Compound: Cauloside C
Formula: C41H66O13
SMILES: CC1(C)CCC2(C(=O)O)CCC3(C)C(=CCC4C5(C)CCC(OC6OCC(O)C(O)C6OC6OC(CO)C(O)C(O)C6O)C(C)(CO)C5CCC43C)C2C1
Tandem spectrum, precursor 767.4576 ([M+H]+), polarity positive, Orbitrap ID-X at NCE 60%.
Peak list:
119.0853 100.0 | 85.0281 94.4 | 95.0852 93.0
189.1638 84.5 | 107.0853 80.0 | 133.1011 74.5
97.0281 67.2 | 105.0696 66.0 | 121.1011 62.5
109.1009 59.5 | 69.0333 59.2 | 81.0696 58.7
73.0281 57.6 | 147.1169 52.7 | 145.1011 50.2
201.1639 48.6
